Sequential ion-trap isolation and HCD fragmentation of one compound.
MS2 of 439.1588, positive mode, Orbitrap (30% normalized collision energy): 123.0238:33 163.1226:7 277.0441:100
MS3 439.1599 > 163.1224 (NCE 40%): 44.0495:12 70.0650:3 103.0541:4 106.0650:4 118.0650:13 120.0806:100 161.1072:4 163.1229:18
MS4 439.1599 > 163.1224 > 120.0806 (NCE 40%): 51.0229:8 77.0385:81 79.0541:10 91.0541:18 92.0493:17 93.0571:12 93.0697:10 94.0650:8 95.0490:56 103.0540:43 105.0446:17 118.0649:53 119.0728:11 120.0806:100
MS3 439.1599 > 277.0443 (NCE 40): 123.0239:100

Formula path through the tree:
C23H24FN4O2S+ -(C13H9FN2O2S)-> C10H15N2+ -(C2H5N)-> C8H10N+
C23H24FN4O2S+ -(C10H14N2)-> C13H10FN2O2S+
Precursor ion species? [M+H]+. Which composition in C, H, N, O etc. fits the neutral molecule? C23H23FN4O2S. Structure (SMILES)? O=C(Nc1nc(CCC(=O)N2CCN(c3ccccc3)CC2)cs1)c1ccc(F)cc1.
